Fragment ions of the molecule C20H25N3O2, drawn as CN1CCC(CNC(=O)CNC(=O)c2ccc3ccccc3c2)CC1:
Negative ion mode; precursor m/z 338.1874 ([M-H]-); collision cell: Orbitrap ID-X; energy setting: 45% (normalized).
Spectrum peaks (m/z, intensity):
41.9981 = 73 "CNO-"; 56.0138 = 3 "C2H2NO-"; 68.0249 = 4; 155.1184 = 10 "C8H15N2O-"; 157.0652 = 18 "C11H9O-"; 166.0657 = 53 "C12H8N-"; 171.0448 = 9; 182.0606 = 55 "C12H8NO-"; 182.1293 = 66 "C9H16N3O-"; 184.0762 = 93 "C12H10NO-"; 208.0636 = 7 "C13H8N2O-"; 209.0717 = 5 "C13H9N2O-"; 210.0554 = 43 "C13H8NO2-"; 210.1242 = 100 "C10H16N3O2-"; 338.1873 = 11 "C20H24N3O2-"
